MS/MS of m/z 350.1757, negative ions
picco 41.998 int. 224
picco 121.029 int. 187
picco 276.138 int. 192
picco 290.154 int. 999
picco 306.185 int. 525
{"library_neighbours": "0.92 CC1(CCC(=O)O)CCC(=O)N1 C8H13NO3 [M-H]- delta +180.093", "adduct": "[M-H]-", "candidate_formulas": "C10H25F4N7S (+0.4 ppm), C17H26ClN5O (+1.1 ppm), C22H25NO3 (-1.3 ppm), C15H30FN3OS2 (+4.4 ppm), C19H26FNO4 (-4.6 ppm); 22 CHNOPSFCl formulas within 5 ppm", "formula": "C22H25NO3", "neutral_losses": "CO2 (carbon dioxide) to 306.185", "diagnostic_ions": "41.998 = cyanate", "class": "Tetralins", "name": "Tamibarotene", "smiles": "C(=O)(Nc1ccc2c(c1)C(C)(C)CCC2(C)C)c1ccc(C(=O)O)cc1", "instrument": "Orbitrap ID-X", "collision_energy": "60% (normalized)"}
